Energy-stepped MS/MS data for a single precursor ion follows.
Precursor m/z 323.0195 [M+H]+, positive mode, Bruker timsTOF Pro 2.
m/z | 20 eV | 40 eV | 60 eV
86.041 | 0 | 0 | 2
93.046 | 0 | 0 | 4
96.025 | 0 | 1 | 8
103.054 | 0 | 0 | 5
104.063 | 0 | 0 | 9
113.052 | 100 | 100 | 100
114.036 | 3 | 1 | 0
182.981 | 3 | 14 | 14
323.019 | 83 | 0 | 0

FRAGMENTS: 113.052 C5H6FN2+
FORMULA: C14H12BrFN2O
SMILES: c1(Br)cccc(CC(=O)Nc2ccncc2F)c1C
